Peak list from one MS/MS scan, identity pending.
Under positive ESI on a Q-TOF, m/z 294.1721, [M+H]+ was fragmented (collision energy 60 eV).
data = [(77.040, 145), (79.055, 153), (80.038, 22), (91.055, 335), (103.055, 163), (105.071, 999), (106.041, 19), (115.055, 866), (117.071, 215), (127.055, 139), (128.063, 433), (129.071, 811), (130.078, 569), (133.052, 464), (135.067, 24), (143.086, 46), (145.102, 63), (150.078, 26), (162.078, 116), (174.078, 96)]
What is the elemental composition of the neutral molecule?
C17H19N5
Which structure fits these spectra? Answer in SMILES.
Cc1cccc(C2CCCN2c2ncnc3c2cnn3C)c1
